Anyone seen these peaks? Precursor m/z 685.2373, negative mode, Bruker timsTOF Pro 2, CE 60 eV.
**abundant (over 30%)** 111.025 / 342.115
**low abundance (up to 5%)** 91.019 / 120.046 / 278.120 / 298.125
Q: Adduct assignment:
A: [2M-H]-
Q: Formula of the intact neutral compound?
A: C19H18FNO4
Q: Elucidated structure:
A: O=C(O)c1cccc(C(=O)N2CCC(Oc3ccc(F)cc3)CC2)c1
